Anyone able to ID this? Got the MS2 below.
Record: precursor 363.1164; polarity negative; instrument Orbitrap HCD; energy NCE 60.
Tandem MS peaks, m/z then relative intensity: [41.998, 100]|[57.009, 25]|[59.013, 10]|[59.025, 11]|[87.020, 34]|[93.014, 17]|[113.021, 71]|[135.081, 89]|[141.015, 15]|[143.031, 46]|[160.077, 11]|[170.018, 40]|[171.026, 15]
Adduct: [M-H]-
Formula: C18H18F2N2O4
Class: Benzene and substituted derivatives / Phenylacetamides
Groups: amide; phenol; alcohol; benzene ring; aryl fluoride
Smiles: CCc1c(C(=O)NNC(=O)C(O)c2cc(F)cc(F)c2)ccc(O)c1C
